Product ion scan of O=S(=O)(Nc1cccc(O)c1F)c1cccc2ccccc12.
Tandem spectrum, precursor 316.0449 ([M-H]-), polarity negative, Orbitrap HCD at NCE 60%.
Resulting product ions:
63.0110 21
105.0217 52 C6H3NO-
125.0280 91
126.0358 100 C6H5FNO-
143.0500 37
204.0819 7
231.0690 54
232.0769 11
